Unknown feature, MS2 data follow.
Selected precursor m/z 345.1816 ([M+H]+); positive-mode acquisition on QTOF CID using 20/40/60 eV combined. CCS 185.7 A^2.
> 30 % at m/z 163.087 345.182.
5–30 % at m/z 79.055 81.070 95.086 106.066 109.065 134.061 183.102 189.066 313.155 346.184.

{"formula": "C19H24N2O4", "smiles": "c1ccc(NC(=O)CC2(CC(=O)OC)CCCC2)c2c1C(=O)N(C)C2"}
